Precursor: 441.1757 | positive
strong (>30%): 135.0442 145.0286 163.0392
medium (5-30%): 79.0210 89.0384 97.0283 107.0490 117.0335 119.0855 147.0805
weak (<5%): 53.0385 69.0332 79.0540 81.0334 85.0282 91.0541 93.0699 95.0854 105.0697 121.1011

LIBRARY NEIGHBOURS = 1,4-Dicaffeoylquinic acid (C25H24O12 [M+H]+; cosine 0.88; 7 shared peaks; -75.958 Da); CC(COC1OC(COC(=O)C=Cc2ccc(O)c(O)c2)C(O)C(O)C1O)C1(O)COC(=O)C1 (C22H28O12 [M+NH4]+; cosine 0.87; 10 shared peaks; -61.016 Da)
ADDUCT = [M+H]+
FORMULA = C21H28O10
INSTRUMENT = Orbitrap ID-X
COLLISION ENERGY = 60% (normalized)
